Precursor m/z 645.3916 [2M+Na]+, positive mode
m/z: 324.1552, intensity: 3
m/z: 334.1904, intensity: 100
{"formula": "C16H26FN3O2", "fragments": "334.1904 C16H26FN3NaO2+", "rdbe": "5", "instrument": "Bruker timsTOF Pro 2", "collision_energy": "20 eV", "ccs": "261.8"}
